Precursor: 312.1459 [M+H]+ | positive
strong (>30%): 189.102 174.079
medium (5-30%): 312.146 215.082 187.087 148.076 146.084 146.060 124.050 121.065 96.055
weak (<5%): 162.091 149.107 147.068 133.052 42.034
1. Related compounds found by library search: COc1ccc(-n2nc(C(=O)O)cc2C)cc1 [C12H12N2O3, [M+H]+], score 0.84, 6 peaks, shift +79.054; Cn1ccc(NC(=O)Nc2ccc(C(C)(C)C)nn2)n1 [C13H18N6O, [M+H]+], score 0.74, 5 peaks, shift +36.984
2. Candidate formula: C16H17N5O2
3. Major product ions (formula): 215.082 C12H11N2O2+, 189.102 C11H13N2O+, 187.087 C11H11N2O+, 174.079 C10H10N2O+, 146.084 C9H10N2+, 124.050 C5H6N3O+, 96.055 C4H6N3+
4. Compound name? 3-(4-methoxyphenyl)-1-methyl-N-(1-methyl-1H-pyrazol-4-yl)-1H-pyrazole-5-carboxamide
5. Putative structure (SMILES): COc1ccc(-c2cc(C(=O)Nc3cnn(C)c3)n(C)n2)cc1
6. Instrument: Orbitrap ID-X
7. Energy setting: NCE 45
